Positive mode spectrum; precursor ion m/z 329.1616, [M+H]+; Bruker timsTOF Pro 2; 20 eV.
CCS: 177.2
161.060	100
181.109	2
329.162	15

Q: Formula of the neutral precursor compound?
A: C17H20N4O3
Q: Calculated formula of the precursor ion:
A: C17H21N4O3+
Q: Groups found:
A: methoxy; tertiary amine; benzene ring; morpholine; furan
Q: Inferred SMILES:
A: COc1ccc2oc(CN3CCOC(c4nncn4C)C3)cc2c1
